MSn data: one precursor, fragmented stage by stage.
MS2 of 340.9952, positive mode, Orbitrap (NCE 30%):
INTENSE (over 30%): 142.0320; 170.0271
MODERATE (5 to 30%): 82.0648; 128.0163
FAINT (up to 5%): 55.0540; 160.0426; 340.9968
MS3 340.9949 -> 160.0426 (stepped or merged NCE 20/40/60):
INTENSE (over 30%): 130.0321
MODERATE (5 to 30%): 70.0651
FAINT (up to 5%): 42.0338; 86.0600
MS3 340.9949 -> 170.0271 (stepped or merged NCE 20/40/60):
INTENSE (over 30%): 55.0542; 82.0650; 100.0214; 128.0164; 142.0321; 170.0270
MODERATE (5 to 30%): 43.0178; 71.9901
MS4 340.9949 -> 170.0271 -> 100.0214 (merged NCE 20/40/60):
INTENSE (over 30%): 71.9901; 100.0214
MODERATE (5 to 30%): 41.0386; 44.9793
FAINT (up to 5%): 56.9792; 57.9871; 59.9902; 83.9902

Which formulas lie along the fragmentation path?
C13H14BrN2O2S+ -(C6H6BrN)-> C7H8NO2S+ -(C3H2O2)-> C4H6NS+
adduct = [M+H]+
formula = C13H13BrN2O2S
smiles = Cc1nc(SCC(=O)Nc2ccccc2Br)oc1C
